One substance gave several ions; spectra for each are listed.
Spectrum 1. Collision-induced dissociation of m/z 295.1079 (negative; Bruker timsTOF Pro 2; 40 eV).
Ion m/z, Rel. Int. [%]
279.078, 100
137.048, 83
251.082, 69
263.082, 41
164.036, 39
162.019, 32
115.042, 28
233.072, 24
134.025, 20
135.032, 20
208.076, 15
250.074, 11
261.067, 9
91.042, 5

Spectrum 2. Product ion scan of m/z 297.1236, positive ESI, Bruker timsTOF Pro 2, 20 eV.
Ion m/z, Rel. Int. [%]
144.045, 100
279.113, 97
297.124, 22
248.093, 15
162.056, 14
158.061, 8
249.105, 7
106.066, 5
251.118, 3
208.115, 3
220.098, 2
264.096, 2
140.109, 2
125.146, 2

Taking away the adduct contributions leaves 296.1152 from 295.1079 as [M-H]-, 296.1163 from 297.1236 as [M+H]+.
Based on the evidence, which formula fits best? C17H16N2O3
Major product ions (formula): from the [M-H]- precursor, 279.078 C16H11N2O3-, 263.082 C16H11N2O2-, 251.082 C15H11N2O2-, 164.036 C8H6NO3-, 137.048 C7H7NO2-
Write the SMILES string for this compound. c1(NC(=O)c2cccc3cc[nH]c23)ccc(OC)c(CO)c1
Which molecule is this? N-[3-(hydroxymethyl)-4-methoxyphenyl]-1H-indole-7-carboxamide
